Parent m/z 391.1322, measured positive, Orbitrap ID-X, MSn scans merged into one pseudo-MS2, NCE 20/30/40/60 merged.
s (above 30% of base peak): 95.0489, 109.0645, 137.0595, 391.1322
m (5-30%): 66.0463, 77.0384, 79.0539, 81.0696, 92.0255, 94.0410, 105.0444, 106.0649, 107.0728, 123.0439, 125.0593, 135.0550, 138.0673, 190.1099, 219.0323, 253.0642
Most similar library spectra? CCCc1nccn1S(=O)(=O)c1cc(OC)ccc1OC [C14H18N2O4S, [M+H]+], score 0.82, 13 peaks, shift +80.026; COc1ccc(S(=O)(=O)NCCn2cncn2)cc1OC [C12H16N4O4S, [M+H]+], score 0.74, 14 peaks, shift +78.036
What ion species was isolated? [M+H]+
Possible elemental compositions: C19H22N2O5S (0.0 ppm), C17H24FO7P (+1.4 ppm), C19H20ClFN4O2 (-2.5 ppm), C16H20F2N2O7 (+2.7 ppm), C17H19ClF4N4 (+3.8 ppm); 79 CHNOPSFCl formulas within 5 ppm
Molecular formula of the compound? C19H22N2O5S
Which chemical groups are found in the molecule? lactam; methoxy; sulfonamide; benzene ring
Output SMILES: COc1ccc(OC)c(S(=O)(=O)NCC2CC(=O)N(c3ccccc3)C2)c1
